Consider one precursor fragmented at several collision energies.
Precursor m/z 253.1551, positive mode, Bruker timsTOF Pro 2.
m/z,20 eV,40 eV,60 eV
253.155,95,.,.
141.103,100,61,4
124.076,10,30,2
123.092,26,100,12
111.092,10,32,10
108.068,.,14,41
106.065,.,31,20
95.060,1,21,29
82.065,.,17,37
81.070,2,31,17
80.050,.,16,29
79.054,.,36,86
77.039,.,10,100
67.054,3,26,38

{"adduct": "[M+H]+", "formula": "C13H20N2O3", "smiles": "C1CCC(Cc2noc(C3CCOCC3)n2)OC1"}
